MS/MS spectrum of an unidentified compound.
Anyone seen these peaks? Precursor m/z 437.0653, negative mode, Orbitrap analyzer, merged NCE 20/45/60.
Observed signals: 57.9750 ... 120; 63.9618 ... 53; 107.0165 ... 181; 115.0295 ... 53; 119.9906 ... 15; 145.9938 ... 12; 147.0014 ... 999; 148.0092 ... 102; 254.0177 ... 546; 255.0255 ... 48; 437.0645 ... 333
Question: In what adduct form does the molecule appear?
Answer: [M-H]-
Question: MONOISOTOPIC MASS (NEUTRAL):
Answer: 438.0742
Question: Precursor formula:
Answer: C19H21N2O4S3-
Question: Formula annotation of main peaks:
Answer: 254.0177 C10H10N2O2S2-; 147.0014 C7H3N2S-; 107.0165 C3H7O2S-
Question: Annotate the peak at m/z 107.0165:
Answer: C3H7O2S-
Question: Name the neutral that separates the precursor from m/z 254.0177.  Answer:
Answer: C9H11O2S
Question: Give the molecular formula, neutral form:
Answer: C19H22N2O4S3
Question: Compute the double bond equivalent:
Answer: 10
Question: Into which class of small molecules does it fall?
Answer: Benzenoids > Benzene and substituted derivatives > Sulfanilides
Question: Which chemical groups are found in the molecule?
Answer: aniline nitrogen; sulfonamide; benzene ring; thiazole
Question: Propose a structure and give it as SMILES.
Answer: CCCS(=O)(=O)c1nc2ccc(NS(=O)(=O)Cc3cc(C)ccc3C)cc2s1
Question: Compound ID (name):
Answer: 1-(2,5-DIMETHYLPHENYL)-N-[2-(PROPANE-1-SULFONYL)-1,3-BENZOTHIAZOL-6-YL]METHANESULFONAMIDE
